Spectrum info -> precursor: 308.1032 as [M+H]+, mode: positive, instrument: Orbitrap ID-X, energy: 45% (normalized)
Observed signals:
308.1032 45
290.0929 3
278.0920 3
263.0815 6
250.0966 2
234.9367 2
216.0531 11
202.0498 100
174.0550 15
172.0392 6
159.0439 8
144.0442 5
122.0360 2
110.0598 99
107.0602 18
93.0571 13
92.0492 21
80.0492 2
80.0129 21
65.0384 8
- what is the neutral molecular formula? C17H13N3O3
- Can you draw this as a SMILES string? c1ccncc1Cn1nc(-c2ccc3c(c2)OCO3)ccc1=O
